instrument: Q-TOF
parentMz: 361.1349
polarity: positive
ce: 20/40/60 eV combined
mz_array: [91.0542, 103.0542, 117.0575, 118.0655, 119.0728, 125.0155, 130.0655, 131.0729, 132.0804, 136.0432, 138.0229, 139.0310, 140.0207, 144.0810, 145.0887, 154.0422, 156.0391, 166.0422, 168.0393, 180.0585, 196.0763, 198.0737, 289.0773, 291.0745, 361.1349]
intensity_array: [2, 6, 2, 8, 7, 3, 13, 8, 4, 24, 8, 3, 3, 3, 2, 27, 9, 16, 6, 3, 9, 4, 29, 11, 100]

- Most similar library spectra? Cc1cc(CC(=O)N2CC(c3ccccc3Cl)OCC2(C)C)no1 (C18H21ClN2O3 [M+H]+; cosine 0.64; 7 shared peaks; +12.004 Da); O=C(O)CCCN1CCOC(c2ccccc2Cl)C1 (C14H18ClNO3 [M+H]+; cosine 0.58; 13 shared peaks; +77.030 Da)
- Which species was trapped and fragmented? [M+H]+
- Which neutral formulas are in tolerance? C16H25ClN2O3S (+0.5 ppm), C11H19F3N4O6 (+5.4 ppm), C17H15F3N6 (-9.5 ppm); 96 CHNOPSFCl formulas within 10 ppm
- Deduce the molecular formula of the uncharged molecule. C16H25ClN2O3S
- Interpreted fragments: 289.0773 C12H18ClN2O2S+, 166.0422 C9H9ClN+, 154.0422 C8H9ClN+, 136.0432 C4H10NO2S+, 131.0729 C9H9N+, 130.0655 C9H8N+, 119.0728 C8H9N+, 118.0655 C8H8N+
- Any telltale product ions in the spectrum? 125.0155 = chlorobenzyl
- In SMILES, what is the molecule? CC1(C)COC(c2ccccc2Cl)CN1CCNS(=O)(=O)CC
